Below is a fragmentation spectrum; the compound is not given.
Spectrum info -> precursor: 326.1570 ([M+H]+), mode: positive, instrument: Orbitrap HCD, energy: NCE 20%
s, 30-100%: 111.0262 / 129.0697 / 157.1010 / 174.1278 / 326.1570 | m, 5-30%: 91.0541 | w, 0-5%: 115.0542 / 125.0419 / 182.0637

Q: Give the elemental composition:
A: C20H23NOS
Q: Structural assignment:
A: Cc1ccsc1CCC(=O)N1CC2(CC(c3ccccc3)C2)C1
